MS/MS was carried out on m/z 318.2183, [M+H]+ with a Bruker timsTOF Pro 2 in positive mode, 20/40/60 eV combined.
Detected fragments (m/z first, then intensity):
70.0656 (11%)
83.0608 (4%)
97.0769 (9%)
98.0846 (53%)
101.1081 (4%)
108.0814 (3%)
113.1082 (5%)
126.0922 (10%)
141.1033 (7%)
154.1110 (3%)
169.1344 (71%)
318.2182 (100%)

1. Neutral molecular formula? C18H27N3O2
2. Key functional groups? amide; tertiary amine; benzene ring; piperazine
3. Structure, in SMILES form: Cc1ccc(C)c(NC(=O)CN2CCN(C3CCOC3)CC2)c1
4. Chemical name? N-(2,5-dimethylphenyl)-2-[4-(oxolan-3-yl)piperazin-1-yl]acetamide
